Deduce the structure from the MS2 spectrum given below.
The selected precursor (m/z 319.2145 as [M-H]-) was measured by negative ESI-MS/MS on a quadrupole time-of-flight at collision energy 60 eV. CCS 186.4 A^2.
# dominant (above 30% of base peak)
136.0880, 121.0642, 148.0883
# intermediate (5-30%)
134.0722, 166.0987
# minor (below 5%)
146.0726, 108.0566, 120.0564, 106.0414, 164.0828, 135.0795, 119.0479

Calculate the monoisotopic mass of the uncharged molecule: 320.2212. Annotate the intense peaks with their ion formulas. 166.0987 C8H12N3O-; 148.0883 C8H10N3-; 146.0726 C8H8N3-; 136.0880 C7H10N3-; 134.0722 C7H8N3-; 121.0642 C8H9O-. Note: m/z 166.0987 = C8H12N3O-. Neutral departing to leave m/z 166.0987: C9H15NO. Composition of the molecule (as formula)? C17H28N4O2. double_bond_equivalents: 6. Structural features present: amide. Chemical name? N-(2,2-dimethylcyclohexyl)-2-[5-(oxan-4-yl)-4H-1,2,4-triazol-3-yl]acetamide. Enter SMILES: CC1(C)CCCCC1NC(=O)Cc1nnc(C2CCOCC2)[nH]1.
